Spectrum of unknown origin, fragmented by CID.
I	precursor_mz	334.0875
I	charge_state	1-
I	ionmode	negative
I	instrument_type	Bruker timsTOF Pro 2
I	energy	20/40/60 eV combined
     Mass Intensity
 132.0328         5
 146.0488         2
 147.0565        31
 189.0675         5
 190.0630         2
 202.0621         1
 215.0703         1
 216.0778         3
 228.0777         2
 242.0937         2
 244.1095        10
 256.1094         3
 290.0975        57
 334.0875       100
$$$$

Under [M-H]-, neutral M equals 334.0875 + 1.0073 = 335.0948 Da.
77 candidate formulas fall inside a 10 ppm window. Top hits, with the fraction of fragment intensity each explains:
C14H15FN5O2P +0.1 ppm, 100%
C15H17N3O4S +2.4 ppm, 100%
C11H16F2N5O3P -3.3 ppm, 100%
C11H21F3NO3PS +4.7 ppm, 99%
C10H18ClN7O2S +4.9 ppm, 100%
Fragment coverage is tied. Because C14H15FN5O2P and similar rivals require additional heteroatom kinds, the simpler C15H17N3O4S is chosen (+2.4 ppm; RDBE 9).
Sub-formulas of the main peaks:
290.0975 C14H16N3O2S-, loss of carbon dioxide (CO2)
244.1095 C13H14N3O2-, loss of C2H2O2S
216.0778 C11H10N3O2-, loss of C4H6O2S
147.0565 C8H7N2O-, loss of C7H9NO3S
132.0328 C7H4N2O-, loss of C8H12NO3S
Formula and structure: C15H17N3O4S; Cn1c(=O)[nH]c2ccc(C(=O)NC3(C(=O)O)CCSCC3)cc21
